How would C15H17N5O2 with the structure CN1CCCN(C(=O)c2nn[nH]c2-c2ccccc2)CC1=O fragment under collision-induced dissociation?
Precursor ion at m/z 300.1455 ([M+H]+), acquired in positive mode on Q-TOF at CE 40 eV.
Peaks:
89.039 23
91.055 19
103.055 36
104.050 68
116.050 94
118.066 46
127.087 22
130.066 31
132.081 7
143.074 9
144.044 19
145.077 10
146.061 31
156.045 12
156.082 11
167.106 9
172.051 100
203.082 25
213.104 8
215.118 15
Collision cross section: 168.4
